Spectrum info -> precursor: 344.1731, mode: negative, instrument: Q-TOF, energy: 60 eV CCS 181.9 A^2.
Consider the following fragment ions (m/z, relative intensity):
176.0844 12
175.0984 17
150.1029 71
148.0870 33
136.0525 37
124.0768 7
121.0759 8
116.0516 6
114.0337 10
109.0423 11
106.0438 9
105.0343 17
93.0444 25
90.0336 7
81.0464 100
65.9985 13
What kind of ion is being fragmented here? [M-H]-. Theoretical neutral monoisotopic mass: 345.1801. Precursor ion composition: C17H22N5O3-. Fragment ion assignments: 150.1029 C8H12N3-, 148.0870 C8H10N3-, 136.0525 C6H6N3O-, 93.0444 C5H5N2-, 81.0464 C4H5N2-. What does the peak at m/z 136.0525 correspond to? C6H6N3O-. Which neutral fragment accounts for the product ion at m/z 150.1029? C9H10N2O3. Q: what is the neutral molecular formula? C17H23N5O3. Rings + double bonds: 9. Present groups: amide; piperidine; pyrazole. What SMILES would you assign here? CCC(C)c1cc(C(=O)N2CCCC(c3cc(C(N)=O)[nH]n3)C2)on1.
